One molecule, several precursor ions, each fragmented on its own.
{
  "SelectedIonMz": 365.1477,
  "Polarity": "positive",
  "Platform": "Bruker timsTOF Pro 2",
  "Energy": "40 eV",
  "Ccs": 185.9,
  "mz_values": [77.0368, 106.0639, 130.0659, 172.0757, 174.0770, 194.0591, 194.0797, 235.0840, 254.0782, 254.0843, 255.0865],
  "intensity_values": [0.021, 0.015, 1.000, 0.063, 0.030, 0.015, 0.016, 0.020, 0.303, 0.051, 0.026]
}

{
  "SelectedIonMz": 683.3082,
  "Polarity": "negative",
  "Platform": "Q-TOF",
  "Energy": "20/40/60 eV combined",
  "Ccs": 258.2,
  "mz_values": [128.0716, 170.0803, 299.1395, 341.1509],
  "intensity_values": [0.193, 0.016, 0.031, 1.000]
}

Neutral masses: 342.1585 from 365.1477 as [M+Na]+, 342.1577 from 683.3082 as [2M-H]-.
1. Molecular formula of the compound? C19H22N2O4
2. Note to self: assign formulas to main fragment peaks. from the [2M-H]- precursor, 341.1509 C19H21N2O4-; 299.1395 C17H19N2O3-; 128.0716 C6H10NO2-
3. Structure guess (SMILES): CC(=O)N1C=Cc2ccccc2C1CC(=O)NC1(C(=O)O)CCCC1
